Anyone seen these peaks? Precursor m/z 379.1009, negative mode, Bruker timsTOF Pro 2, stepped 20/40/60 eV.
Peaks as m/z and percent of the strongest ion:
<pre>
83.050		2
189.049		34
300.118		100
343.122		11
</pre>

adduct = [M+Cl]-
candidate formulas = C17H26ClO3P (+2.0 ppm), C17H20N4O2S (+2.3 ppm), C12H20F4N4OS (+6.1 ppm), C11H20ClF3N6O (-7.0 ppm); 72 CHNOPSFCl formulas within 10 ppm
formula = C17H20N4O2S
fragments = 343.122 C17H19N4O2S-, 300.118 C16H18N3OS-, 189.049 C10H9N2S-
groups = amide; urea; benzene ring; piperidine; thiazole
smiles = Cc1csc(-c2cccc(NC(=O)C3CCCN(C(N)=O)C3)c2)n1
name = N3-[3-(4-methyl-1,3-thiazol-2-yl)phenyl]piperidine-1,3-dicarboxamide
